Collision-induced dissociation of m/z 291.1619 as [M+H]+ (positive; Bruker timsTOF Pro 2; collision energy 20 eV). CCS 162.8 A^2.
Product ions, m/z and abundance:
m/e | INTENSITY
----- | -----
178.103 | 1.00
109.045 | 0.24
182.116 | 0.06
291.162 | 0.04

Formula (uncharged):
C15H19FN4O
Connectivity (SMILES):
CN(C)c1noc(CN(Cc2ccccc2F)C2CC2)n1
